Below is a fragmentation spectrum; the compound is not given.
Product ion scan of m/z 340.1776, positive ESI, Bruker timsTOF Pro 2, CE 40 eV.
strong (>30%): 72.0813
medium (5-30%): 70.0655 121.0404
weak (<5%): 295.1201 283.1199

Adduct [M+H]+ -> M = 340.1776 - 1.0073 = 339.1703 Da
33 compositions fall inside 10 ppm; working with C18H21N5O2 (+2.4 ppm; RDBE 11).
Peak-by-peak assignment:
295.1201 C16H15N4O2+, loss of dimethylamine or ethylamine (C2H7N)
121.0404 C6H5N2O+, loss of C12H17N3O
72.0813 C4H10N+, loss of C14H12N4O2
70.0655 C4H8N+, loss of C14H14N4O2
Fragment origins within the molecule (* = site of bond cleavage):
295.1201 *CCn1cc(C(=O)Nc2ccc(C)c(-c3ncco3)c2)cn1
121.0404 *CCn1cc(C(*)=O)cn1
72.0813 *CCN(C)C
70.0655 *CCN(C)C
The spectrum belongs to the C18H21N5O2 compound Cc1ccc(NC(=O)c2cnn(CCN(C)C)c2)cc1-c1ncco1.
